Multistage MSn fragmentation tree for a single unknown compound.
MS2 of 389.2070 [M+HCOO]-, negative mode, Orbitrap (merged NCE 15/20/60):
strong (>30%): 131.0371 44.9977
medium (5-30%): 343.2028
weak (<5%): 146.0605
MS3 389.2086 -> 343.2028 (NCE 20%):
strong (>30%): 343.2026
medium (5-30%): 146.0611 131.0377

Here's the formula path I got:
C21H29N2O5- -(CH2O2)-> C20H27N2O3-
{"formula": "C20H28N2O3", "smiles": "OC(COc1ccc2cc[nH]c2c1)CN1CCC2(CCOCC2)CC1"}
